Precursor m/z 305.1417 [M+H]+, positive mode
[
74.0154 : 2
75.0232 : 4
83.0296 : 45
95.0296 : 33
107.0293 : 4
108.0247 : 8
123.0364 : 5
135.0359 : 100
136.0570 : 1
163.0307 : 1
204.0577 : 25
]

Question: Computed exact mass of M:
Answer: 304.1336
Question: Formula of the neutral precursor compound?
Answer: C15H17FN4O2
Question: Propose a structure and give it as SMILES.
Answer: Cc1nc(C(=O)NC2CCOCC2)nn1-c1ccc(F)cc1
Question: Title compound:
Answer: 1-(4-fluorophenyl)-5-methyl-N-(oxan-4-yl)-1H-1,2,4-triazole-3-carboxamide
Question: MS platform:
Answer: Bruker timsTOF Pro 2
Question: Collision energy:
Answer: 60 eV
Question: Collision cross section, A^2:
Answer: 177.5
